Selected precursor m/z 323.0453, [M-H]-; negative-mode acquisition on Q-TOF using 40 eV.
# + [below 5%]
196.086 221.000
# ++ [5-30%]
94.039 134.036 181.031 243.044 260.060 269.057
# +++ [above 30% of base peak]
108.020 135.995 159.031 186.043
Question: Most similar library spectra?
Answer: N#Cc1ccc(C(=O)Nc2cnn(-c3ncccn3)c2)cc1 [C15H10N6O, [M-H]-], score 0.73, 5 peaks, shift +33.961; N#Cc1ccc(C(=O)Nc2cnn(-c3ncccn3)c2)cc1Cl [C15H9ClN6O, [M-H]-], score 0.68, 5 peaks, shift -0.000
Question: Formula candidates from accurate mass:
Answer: C15H9ClN6O (-0.2 ppm), C15H8F4N2O2 (+1.2 ppm), C11H10FN6O3P (-3.2 ppm), C12H10ClFN6O2 (-3.7 ppm), C12H17FO5S2 (+7.5 ppm); 99 CHNOPSFCl formulas within 10 ppm
Question: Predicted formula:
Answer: C15H9ClN6O
Question: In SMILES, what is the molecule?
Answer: c1c(C#N)ccc(Cl)c1C(=O)Nc1cnn(-c2ncccn2)c1
